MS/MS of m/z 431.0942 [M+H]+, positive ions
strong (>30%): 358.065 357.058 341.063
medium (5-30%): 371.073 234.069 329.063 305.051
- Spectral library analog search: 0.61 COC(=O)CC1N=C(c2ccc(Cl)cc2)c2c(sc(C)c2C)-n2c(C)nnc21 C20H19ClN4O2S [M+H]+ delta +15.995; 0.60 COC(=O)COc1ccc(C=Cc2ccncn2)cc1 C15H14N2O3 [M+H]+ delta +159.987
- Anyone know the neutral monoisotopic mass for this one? 430.0866
- Formulas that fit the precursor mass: C20H19ClN4O3S (+0.7 ppm), C10H19F4N4O8P (-1.7 ppm), C12H23ClN6O5S2 (+2.2 ppm), C18H24ClN2O4PS (-3.2 ppm), C16H18F4O9 (-4.1 ppm); 165 CHNOPSFCl formulas within 5 ppm
- What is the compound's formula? C20H19ClN4O3S
- Parent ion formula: C20H20ClN4O3S+
- Anyone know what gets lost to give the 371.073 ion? C2H4O2
- Enter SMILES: c1cc(C2=NC(CC(=O)OC)c3nnc(C)n3-c3sc(CO)c(C)c32)ccc1Cl
- Which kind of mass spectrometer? Orbitrap ID-X
- CE: NCE 45%
